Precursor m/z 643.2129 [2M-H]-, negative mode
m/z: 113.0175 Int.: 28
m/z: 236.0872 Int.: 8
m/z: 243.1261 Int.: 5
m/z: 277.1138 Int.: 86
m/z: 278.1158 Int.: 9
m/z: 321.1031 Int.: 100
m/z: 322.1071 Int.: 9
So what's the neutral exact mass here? 322.1100. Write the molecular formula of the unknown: C14H18N4O3S. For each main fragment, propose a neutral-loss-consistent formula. 277.1138 C13H17N4OS-, 113.0175 C4H5N2S-. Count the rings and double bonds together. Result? 8. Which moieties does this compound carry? carboxylic acid; amide; pyrazole; thiazole. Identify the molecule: 2-{[2-(1,3,5-trimethyl-1H-pyrazol-4-yl)propanamido]methyl}-1,3-thiazole-4-carboxylic acid. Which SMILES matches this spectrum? C(=O)(NCc1nc(C(=O)O)cs1)C(C)c1c(C)nn(C)c1C. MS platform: Bruker timsTOF Pro 2. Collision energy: stepped 20/40/60 eV. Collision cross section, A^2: 242.8.
